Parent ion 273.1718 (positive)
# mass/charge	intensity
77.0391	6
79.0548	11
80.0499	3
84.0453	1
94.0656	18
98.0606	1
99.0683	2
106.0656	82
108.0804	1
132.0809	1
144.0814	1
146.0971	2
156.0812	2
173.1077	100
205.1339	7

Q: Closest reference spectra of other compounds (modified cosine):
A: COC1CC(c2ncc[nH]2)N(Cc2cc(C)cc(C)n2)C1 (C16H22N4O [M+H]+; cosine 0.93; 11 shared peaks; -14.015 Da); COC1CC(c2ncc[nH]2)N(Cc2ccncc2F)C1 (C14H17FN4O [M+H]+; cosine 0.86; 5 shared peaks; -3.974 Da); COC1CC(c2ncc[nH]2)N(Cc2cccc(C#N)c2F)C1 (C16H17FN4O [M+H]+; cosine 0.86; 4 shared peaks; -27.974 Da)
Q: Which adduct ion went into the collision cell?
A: [M+H]+
Q: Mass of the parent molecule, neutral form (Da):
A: 272.1637
Q: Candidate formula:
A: C15H20N4O
Q: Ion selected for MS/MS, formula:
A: C15H21N4O+
Q: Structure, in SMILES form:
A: N1(Cc2cccc(C)n2)CC(OC)CC1c1ncc[nH]1
Q: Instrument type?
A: Bruker timsTOF Pro 2
Q: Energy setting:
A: 40 eV
Q: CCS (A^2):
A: 160.6
